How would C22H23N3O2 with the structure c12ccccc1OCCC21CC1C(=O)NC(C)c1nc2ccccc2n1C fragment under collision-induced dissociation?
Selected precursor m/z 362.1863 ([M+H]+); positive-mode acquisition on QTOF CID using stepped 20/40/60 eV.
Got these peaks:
133.0763 0.07 <C8H9N2+>, 141.0704 0.09 <C11H9+>, 144.0599 0.09, 159.0924 1.00 <C10H11N2+>, 176.1188 0.09 <C10H14N3+>, 187.0761 0.16 <C12H11O2+>, 362.1869 0.66 <C22H24N3O2+>
Ion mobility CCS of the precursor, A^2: 191.0
